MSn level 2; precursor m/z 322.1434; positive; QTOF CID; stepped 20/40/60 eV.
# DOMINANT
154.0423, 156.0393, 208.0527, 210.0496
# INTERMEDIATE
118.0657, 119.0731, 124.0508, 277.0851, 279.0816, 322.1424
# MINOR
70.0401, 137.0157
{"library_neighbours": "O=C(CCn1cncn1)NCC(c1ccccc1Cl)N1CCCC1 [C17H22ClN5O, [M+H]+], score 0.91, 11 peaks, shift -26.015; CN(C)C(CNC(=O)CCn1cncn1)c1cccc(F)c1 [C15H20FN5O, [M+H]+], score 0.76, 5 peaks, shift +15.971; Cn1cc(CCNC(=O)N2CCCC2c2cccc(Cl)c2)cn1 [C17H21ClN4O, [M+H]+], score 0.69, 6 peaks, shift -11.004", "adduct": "[M+H]+", "formula": "C15H20ClN5O", "neutral_losses": "C2H7N (dimethylamine or ethylamine) to 277.0851", "groups": "amide, tertiary amine, benzene ring, aryl chloride", "smiles": "CN(C)C(CNC(=O)CCn1cncn1)c1ccccc1Cl", "name": "N-[2-(2-chlorophenyl)-2-(dimethylamino)ethyl]-3-(1H-1,2,4-triazol-1-yl)propanamide"}
